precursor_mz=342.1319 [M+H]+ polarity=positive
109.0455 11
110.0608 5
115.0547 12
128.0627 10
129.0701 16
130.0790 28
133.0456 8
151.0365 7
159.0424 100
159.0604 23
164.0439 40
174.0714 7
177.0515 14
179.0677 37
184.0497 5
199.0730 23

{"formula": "C17H18F3NO3", "smiles": "O=C(N1CCC(c2ccccc2C(F)(F)F)C1)C1(C(=O)O)CCC1", "name": "1-{3-[2-(trifluoromethyl)phenyl]pyrrolidine-1-carbonyl}cyclobutane-1-carboxylic acid", "instrument": "Bruker timsTOF Pro 2", "collision_energy": "60 eV", "ccs": "173.7"}
